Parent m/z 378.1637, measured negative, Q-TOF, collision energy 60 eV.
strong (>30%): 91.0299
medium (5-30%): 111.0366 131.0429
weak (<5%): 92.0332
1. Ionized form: [M+HCOO]-
2. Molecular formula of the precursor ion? C19H22F2N3O3-
3. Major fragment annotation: 131.0429 C5H5F2N2-, 111.0366 C5H4FN2-, 91.0299 C5H3N2-
4. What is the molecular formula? C18H21F2N3O
5. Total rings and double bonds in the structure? 9
6. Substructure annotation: amide; benzene ring; pyrazole
7. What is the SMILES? Cn1ncc(C(=O)NC2CCCC2Cc2ccccc2)c1C(F)F
